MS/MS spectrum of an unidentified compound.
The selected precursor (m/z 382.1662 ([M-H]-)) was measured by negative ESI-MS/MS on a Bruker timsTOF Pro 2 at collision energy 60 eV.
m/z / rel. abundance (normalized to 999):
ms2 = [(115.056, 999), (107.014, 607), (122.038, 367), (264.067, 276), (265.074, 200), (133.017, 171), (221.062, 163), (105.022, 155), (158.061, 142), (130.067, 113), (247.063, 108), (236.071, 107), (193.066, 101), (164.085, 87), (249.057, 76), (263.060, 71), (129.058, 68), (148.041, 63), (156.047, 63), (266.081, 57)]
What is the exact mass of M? 383.1733. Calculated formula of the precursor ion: C22H24NO5-. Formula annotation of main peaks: 265.074 C16H11NO3-, 264.067 C16H10NO3-, 158.061 C10H8NO-, 122.038 C7H6O2-, 115.056 C9H7-. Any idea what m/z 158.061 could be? C10H8NO-. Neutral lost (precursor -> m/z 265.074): C6H13O2. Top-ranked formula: C22H25NO5. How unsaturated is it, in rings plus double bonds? 11. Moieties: carboxylic acid; amide; methoxy; benzene ring. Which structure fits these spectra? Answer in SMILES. COc1cc(C(=O)NC2(C(=O)O)Cc3ccccc3C2)ccc1OCC(C)C. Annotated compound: 2-[3-methoxy-4-(2-methylpropoxy)benzamido]-2,3-dihydro-1H-indene-2-carboxylic acid.
